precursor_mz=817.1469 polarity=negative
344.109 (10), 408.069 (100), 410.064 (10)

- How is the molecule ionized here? [2M-H]-
- Elemental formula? C17H19N3O5S2
- Identify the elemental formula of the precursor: C34H37N6O10S4-
- Top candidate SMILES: CS(=O)(=O)c1ccc(S(=O)(=O)NC2CCN(C(=O)c3ccccn3)C2)cc1
- Which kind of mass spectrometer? Bruker timsTOF Pro 2
- Which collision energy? 20/40/60 eV combined
- CCS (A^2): 261.9
